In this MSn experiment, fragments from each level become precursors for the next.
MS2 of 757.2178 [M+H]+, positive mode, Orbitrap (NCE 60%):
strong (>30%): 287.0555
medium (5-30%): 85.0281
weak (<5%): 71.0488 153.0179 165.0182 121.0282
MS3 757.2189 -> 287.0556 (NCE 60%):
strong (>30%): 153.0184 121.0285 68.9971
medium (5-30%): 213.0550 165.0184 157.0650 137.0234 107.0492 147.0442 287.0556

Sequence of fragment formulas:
C33H41O20+ -(C18H30O14)-> C15H11O6+
{"formula": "C33H40O20", "np_class": "Shikimates and Phenylpropanoids / Flavonoids", "smiles": "CC1OC(OC2C(Oc3c(-c4ccc(O)cc4)oc4cc(OC5OC(CO)C(O)C(O)C5O)cc(O)c4c3=O)OC(CO)C(O)C2O)C(O)C(O)C1O", "name": "Kaempferol 3-O-neohesperidoside 7-O-glucoside", "reported_from": "Blackstonia perfoliata, Allium ursinum, Allium neapolitanum"}
